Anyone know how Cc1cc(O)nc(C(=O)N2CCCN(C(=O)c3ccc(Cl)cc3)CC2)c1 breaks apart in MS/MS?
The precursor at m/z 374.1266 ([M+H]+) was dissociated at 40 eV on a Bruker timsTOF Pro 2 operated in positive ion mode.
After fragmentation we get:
108.0454 (10), 111.0004 (12), 138.9951 (100)
CCS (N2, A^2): 187.0
